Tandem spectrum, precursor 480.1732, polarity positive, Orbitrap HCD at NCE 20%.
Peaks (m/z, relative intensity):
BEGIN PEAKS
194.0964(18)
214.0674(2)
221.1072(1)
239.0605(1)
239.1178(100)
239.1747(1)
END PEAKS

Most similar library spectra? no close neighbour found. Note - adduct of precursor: [M+H]+. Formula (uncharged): C26H23F2N3O4. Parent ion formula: C26H24F2N3O4+. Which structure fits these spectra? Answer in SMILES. C(=O)(NC(C)C(=O)NC1C(=O)N(C)c2ccccc2-c2ccccc21)C(O)c1cc(F)cc(F)c1.
